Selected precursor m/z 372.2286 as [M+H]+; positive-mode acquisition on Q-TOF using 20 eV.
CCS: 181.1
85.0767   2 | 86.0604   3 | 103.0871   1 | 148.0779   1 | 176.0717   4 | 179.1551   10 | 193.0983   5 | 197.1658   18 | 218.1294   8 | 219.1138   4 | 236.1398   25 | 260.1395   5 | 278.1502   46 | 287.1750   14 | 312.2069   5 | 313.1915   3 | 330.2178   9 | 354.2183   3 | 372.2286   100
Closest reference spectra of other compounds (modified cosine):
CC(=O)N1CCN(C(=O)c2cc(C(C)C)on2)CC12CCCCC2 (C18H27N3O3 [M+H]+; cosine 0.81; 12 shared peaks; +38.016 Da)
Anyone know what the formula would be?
C21H29N3O3
Give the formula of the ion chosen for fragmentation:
C21H30N3O3+
Top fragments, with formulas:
330.2178 C19H28N3O2+, 312.2069 C19H26N3O+, 287.1750 C17H23N2O2+, 278.1502 C14H20N3O3+, 260.1395 C14H18N3O2+, 218.1294 C12H16N3O+, 197.1658 C11H21N2O+, 179.1551 C11H19N2+
Which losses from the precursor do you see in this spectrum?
C2H2O (ketene) to 330.2178
Which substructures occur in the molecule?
amide; benzene ring; piperazine
Which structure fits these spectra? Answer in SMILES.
CC(=O)Nc1cccc(CC(=O)N2CCN(C(C)=O)C3(CCCCC3)C2)c1
